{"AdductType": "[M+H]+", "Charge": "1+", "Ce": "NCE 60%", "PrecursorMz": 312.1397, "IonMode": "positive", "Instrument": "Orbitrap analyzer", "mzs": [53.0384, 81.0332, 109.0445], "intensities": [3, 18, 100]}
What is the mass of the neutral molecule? 311.1322
Best-fit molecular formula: C19H18FNO2
List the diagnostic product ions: 109.0445 = fluorobenzyl
Give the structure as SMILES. Fc1ccc(COc2ccccc2CNCc2ccco2)cc1
